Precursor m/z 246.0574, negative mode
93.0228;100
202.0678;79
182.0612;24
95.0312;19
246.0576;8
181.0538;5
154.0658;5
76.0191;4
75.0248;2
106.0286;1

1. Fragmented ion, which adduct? [M-H]-
2. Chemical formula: C13H10FNO3
3. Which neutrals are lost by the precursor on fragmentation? CO2 (carbon dioxide) to 202.0678
4. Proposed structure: O=C(O)c1ccc(OCc2ccccc2F)nc1
5. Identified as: 6-[(2-fluorophenyl)methoxy]pyridine-3-carboxylic acid
6. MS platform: Bruker timsTOF Pro 2
7. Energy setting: stepped 20/40/60 eV
8. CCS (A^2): 162.4
